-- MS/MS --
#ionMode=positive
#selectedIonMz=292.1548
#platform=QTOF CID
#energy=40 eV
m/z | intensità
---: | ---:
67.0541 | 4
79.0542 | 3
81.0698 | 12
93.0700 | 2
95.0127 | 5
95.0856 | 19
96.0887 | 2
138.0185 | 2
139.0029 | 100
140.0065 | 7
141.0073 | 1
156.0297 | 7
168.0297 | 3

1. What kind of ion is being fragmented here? [M+H]+
2. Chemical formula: C16H21NO4
3. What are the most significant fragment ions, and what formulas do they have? 168.0297 C7H6NO4+; 156.0297 C6H6NO4+; 139.0029 C6H3O4+; 95.0856 C7H11+; 95.0127 C5H3O2+; 81.0698 C6H9+; 79.0542 C6H7+; 67.0541 C5H7+
4. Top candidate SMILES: O=C(O)c1ccc(C(=O)N2CCCC2C2CCCCC2)o1
